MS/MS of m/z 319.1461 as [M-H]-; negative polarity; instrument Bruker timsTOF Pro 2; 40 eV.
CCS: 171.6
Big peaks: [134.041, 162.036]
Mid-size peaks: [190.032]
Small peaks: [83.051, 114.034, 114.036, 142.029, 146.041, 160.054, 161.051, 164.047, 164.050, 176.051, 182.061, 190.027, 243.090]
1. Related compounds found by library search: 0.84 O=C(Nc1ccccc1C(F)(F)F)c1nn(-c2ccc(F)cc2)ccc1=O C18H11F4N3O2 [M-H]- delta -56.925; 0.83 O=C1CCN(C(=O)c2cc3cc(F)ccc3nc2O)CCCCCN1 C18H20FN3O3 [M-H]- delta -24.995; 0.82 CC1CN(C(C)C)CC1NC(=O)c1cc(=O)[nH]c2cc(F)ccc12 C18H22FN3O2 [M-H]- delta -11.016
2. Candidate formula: C17H21FN2O3
3. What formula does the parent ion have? C17H20FN2O3-
4. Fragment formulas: 190.032 C10H5FNO2-; 162.036 C9H5FNO-; 134.041 C8H5FN-
5. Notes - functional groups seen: amide; lactam; alcohol; benzene ring; aryl fluoride
6. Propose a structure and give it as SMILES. CC(C)(O)CN(C(=O)CC1C(=O)Nc2c(F)cccc21)C1CC1
